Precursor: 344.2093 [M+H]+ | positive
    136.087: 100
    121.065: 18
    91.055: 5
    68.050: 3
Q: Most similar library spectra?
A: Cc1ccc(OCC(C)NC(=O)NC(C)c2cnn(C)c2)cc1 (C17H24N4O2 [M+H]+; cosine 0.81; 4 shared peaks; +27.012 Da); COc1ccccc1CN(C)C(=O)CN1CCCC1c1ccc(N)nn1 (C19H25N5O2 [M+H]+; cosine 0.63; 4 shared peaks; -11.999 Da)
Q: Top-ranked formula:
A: C18H25N5O2
Q: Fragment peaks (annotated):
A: 136.087 C7H10N3+, 121.065 C8H9O+, 91.055 C7H7+, 68.050 C4H6N+
Q: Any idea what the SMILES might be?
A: C(=O)(NC(C)Cc1cccc(OC)c1)NC1CCCn2nc(C)nc21
Q: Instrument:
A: Bruker timsTOF Pro 2
Q: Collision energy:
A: 60 eV
Q: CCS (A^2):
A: 177.2
